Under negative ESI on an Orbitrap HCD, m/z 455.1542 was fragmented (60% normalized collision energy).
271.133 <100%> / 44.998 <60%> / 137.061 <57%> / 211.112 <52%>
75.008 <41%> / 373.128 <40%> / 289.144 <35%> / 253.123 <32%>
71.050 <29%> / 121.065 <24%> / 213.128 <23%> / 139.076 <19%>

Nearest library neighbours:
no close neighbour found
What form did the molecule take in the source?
[M+HCOO]-
Best-fit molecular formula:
C20H26O9
What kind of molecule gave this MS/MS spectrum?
Lipids and lipid-like molecules > Prenol lipids > Terpene lactones
Biosynthetic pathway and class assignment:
Terpenoids; Triterpenoids
Write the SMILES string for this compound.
CC1=CC(=O)C(O)C2(C)C1CC1OC(=O)C(O)C3(O)C4(C)OCC13C2C(O)C4O
Record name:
Bruceine D
